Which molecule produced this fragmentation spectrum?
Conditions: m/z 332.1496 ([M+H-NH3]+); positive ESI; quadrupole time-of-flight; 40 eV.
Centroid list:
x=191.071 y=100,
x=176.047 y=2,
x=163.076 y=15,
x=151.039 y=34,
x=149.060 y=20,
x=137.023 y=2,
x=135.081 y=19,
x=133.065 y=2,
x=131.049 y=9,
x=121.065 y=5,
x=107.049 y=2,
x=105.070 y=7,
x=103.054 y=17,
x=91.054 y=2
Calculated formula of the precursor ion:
C18H22NO5+
Loss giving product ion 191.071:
C7H11NO2
What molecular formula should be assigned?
C18H24N2O5
Calc. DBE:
8
Deduced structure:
COCC1(C(N)=O)CCCN1C(=O)c1ccc(OC2CC2)cc1OC
Proposed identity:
1-(4-cyclopropoxy-2-methoxybenzoyl)-2-(methoxymethyl)pyrrolidine-2-carboxamide
